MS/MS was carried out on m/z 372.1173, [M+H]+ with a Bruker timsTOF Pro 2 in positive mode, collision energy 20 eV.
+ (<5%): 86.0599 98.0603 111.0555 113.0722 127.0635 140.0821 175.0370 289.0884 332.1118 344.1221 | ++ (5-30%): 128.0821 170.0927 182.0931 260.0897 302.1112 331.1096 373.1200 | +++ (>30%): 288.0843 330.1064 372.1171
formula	C16H16F3N3O4
smiles	Cc1nc(C2CN(C(=O)COc3cccc(C(F)(F)F)c3)CCO2)no1
